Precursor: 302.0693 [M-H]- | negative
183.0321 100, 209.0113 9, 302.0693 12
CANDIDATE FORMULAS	C7H18ClN5O4S (-0.7 ppm), C15H14ClN3O2 (-2.9 ppm), C7H16Cl2FN7O (-3.8 ppm); 25 CHNOPSFCl formulas within 5 ppm
FORMULA	C15H14ClN3O2
SMILES	O=C(Cc1ccccc1Cl)NNC(=O)Nc1ccccc1
INSTRUMENT	Orbitrap ID-X
COLLISION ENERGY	NCE 15%
